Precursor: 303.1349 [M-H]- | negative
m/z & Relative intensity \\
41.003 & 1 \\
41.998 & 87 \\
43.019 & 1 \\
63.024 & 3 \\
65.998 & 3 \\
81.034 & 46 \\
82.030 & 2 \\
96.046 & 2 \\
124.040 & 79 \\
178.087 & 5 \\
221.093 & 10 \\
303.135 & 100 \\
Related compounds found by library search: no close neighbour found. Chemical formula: C16H20N2O4. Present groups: amide, furan. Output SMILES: Cc1occc1C(=O)NCCCCNC(=O)c1ccoc1C. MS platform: Orbitrap ID-X, MSn scans merged into one pseudo-MS2. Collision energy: merged NCE 20/30/40/60.
